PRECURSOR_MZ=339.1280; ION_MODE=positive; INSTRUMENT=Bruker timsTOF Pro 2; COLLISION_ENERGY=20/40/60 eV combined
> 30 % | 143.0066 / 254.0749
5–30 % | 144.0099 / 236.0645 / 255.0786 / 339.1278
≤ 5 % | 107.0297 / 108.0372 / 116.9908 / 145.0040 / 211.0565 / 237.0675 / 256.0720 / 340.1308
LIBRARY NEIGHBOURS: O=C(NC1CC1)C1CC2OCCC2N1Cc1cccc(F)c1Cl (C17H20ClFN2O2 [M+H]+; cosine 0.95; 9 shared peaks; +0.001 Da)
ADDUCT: [M+H]+
NEUTRAL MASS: 338.1197
FORMULA: C17H20ClFN2O2
SMILES: O=C(NC1CC1)C1CC2OCCC2N1Cc1cc(F)ccc1Cl
